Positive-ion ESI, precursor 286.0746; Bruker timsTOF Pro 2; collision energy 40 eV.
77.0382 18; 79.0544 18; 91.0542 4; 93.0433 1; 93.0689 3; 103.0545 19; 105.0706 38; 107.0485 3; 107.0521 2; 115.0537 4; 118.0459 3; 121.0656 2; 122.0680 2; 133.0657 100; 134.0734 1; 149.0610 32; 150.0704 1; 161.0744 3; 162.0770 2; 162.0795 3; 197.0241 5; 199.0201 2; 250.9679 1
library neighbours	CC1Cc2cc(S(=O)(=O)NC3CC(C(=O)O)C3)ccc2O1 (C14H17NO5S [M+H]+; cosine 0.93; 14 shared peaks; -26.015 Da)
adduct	[M+H]+
neutral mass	285.0671
formula	C12H15NO5S
fragments	133.0657 C9H9O+, 105.0706 C8H9+, 103.0545 C8H7+
smiles	CC1Cc2cc(S(=O)(=O)N(C)CC(=O)O)ccc2O1
